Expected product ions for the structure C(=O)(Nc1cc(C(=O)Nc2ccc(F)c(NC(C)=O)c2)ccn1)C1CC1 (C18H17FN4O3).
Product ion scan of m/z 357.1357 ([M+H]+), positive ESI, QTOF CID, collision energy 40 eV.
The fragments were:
247.0991:100 289.1098:64 272.0860:26 271.0993:25 121.0401:18 69.0342:6 128.0509:5 229.0889:4 273.0850:4 297.1152:4 230.0723:3 122.0244:3 93.0454:3 189.0586:2 315.1263:2
Collision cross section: 179.3
